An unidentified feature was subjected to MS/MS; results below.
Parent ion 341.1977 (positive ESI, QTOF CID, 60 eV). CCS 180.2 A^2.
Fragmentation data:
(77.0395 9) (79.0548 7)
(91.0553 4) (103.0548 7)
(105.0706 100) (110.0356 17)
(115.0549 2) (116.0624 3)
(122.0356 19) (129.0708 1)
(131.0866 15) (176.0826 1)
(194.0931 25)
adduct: [M+H]+
formula: C19H24N4O2
smiles: c1ccc2c(c1)CN(C(=O)Nc1ccnn1CC1CCOC1)CCC2
